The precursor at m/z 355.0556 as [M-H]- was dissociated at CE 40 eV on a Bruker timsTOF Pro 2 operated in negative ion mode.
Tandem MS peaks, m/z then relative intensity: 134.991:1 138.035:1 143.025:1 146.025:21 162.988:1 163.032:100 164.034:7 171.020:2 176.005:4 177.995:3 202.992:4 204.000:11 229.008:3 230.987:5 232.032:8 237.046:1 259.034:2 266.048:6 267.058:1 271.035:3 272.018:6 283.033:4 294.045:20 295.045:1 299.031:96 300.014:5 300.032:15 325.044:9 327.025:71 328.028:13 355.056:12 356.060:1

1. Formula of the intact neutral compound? C18H13FN2O3S
2. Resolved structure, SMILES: O=C(Nc1nc(-c2ccc3c(c2)OCCO3)cs1)c1ccc(F)cc1
